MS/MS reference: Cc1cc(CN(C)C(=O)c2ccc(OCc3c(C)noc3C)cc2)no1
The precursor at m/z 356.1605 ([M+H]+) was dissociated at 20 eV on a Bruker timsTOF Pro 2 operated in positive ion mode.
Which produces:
110.0607	8
121.0293	100
230.0819	14
356.1606	3
